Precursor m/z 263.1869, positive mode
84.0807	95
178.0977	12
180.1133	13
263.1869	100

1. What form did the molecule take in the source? [M+H]+
2. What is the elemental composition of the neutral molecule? C14H22N4O
3. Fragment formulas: 180.1133 C9H14N3O+, 178.0977 C9H12N3O+, 84.0807 C5H10N+
4. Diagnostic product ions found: 84.0807 = tetrahydropyridinium (piperidine type)
5. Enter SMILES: CC1(CNC(=O)c2cnn(C3CCCNC3)c2)CC1
6. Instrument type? Orbitrap ID-X
7. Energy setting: NCE 20
